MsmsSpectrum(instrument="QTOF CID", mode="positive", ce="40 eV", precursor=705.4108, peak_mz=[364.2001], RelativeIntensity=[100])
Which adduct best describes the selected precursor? [2M+Na]+
Q: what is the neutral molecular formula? C20H27N3O2
Q: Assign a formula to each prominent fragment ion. 364.2001 C20H27N3NaO2+
